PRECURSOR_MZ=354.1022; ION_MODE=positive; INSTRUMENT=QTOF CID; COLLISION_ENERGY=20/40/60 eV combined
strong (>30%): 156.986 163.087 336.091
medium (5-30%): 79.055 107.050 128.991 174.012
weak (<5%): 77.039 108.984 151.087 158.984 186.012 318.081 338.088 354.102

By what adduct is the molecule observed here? [M+H]+. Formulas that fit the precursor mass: C13H18ClF2N3O4 (-1.3 ppm), C16H17ClFN3O3 (+1.9 ppm), C12H10F3N9O (-3.2 ppm), C8H22F2N5O2PS2 (+8.1 ppm); 97 CHNOPSFCl formulas within 10 ppm. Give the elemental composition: C16H17ClFN3O3. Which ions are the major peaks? 336.091 C16H16ClFN3O2+; 174.012 C7H6ClFNO+; 163.087 C9H11N2O+; 156.986 C7H3ClFO+; 128.991 C6H3ClF+; 108.984 C6H2Cl+; 77.039 C6H5+. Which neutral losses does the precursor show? H2O (water) to 336.091. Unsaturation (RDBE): 9. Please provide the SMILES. Cc1noc(C2CC(O)C(CNC(=O)c3cc(F)ccc3Cl)C2)n1.
